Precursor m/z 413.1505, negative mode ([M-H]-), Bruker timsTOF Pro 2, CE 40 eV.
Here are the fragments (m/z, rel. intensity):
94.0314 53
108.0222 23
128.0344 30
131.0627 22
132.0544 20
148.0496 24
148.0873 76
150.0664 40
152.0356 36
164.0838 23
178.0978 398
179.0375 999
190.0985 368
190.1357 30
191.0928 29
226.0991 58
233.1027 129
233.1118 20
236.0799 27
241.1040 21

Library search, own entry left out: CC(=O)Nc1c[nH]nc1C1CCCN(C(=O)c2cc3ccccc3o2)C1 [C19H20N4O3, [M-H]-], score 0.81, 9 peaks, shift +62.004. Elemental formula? C20H23ClN6O2. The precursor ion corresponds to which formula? C20H22ClN6O2-. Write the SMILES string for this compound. CCc1nc2ccc(Cl)cn2c1C(=O)N1CCCC(c2n[nH]cc2NC(C)=O)C1. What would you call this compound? N-[3-(1-{6-chloro-2-ethylimidazo[1,2-a]pyridine-3-carbonyl}piperidin-3-yl)-1H-pyrazol-4-yl]acetamide.
